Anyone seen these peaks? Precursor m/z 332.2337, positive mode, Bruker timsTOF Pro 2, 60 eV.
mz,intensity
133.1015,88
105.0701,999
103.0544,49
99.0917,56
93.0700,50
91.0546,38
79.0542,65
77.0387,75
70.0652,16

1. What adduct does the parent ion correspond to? [M+H]+
2. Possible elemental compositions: C19H29N3O2 (+1.3 ppm), C14H29F4N3O (+5.3 ppm), C15H25N9 (+9.5 ppm), C14H27F2N7 (-9.6 ppm); 13 CHNOPSFCl formulas within 10 ppm
3. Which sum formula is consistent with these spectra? C19H29N3O2
4. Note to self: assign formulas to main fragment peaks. 133.1015 C10H13+; 79.0542 C6H7+; 77.0387 C6H5+
5. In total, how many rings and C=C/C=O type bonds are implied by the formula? 7
6. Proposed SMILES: N1(CC(=O)NCC)CCN(C(=O)C(C)(C)c2ccccc2C)CC1
